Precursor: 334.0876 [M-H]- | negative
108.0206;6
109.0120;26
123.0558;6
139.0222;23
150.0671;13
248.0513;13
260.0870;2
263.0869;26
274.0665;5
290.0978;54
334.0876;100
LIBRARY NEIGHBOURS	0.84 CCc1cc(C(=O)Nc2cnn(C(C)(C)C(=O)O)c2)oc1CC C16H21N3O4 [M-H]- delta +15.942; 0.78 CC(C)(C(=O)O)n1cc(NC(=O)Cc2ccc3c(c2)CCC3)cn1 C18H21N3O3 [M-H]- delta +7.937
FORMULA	C15H17N3O4S
PRECURSOR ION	C15H16N3O4S-
SMILES	CC(C)(C(=O)O)n1cc(NC(=O)c2cc3c(s2)CCOC3)cn1
INSTRUMENT	Bruker timsTOF Pro 2
COLLISION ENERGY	stepped 20/40/60 eV
CCS	177.4
